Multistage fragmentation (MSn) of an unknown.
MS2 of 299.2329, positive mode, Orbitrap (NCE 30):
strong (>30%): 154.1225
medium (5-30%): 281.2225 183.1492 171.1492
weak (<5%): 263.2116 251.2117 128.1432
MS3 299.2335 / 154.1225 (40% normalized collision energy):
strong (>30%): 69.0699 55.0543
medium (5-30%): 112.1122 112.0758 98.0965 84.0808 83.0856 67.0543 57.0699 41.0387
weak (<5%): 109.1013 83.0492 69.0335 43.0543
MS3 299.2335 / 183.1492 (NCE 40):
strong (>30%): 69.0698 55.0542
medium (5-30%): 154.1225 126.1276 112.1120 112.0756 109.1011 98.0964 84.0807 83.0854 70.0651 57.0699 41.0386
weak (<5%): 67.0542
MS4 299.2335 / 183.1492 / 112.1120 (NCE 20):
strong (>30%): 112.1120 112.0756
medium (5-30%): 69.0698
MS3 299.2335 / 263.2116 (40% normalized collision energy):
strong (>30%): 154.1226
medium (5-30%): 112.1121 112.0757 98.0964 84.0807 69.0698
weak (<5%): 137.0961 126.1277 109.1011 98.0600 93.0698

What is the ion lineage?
C16H31N2O3+, minus C7H15NO2 gives C9H16NO+
C16H31N2O3+, minus C6H12O2 gives C10H19N2O+, minus C3H5NO gives C7H14N+
C16H31N2O3+, minus H4O2 gives C16H27N2O+
1. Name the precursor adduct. [M+H]+
2. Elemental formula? C16H30N2O3
3. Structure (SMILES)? CC1(C)CCCN(C(=O)NCCC2(O)CCOCC2)CC1
